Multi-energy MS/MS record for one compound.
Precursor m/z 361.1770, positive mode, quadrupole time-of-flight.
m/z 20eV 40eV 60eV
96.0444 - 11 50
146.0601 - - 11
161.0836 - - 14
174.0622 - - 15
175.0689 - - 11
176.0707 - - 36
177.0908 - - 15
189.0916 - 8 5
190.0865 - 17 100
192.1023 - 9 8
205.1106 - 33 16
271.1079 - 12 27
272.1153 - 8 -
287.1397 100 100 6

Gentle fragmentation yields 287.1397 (C16H19N2O3+) as the main ion, while stronger fragmentation makes 190.0865 (C11H12NO2+) the main ion.
adduct	[M+H]+
fragments	287.1397 C16H19N2O3+; 271.1079 C15H15N2O3+; 205.1106 C12H15NO2+; 190.0865 C11H12NO2+; 177.0908 C11H13O2+; 176.0707 C10H10NO2+; 161.0836 C10H11NO+; 146.0601 C9H8NO+
formula	C19H24N2O5
smiles	COC(=O)CC1c2cc(OC)c(OC)cc2CCN1Cc1cc(C)on1
